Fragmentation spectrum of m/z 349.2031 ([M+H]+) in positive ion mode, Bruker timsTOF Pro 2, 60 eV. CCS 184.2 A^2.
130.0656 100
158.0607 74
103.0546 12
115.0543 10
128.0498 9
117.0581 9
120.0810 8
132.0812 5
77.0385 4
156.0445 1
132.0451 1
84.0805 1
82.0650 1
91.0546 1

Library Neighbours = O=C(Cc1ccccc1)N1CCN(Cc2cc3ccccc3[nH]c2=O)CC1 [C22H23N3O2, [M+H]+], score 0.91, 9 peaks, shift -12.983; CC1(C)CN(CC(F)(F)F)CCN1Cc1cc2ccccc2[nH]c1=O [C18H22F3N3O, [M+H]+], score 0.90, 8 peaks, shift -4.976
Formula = C21H24N4O
Smiles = CN1CCC(CNCc2cc3ccccc3nc2O)C1c1cccnc1
